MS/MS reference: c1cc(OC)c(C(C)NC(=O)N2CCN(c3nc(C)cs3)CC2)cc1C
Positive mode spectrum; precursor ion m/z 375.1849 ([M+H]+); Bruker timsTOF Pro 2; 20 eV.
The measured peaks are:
# Big peaks (>30%)
149.0966
# Mid-size peaks (5-30%)
184.0907, 227.0966
# Small peaks (<5%)
375.1849
